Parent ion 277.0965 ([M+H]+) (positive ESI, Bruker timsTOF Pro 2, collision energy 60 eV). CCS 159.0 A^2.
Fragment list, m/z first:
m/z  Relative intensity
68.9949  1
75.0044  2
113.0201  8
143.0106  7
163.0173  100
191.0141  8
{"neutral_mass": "276.0886", "precursor_ion": "C12H13F4N2O+", "fragments": "143.0106 C7H2F3+", "formula": "C12H12F4N2O", "rdbe": "6", "groups": "amide, primary amine, benzene ring, pyrrolidine, trifluoromethyl, aryl fluoride", "smiles": "Fc1ccc(C(=O)N2CCC(N)C2)cc1C(F)(F)F"}
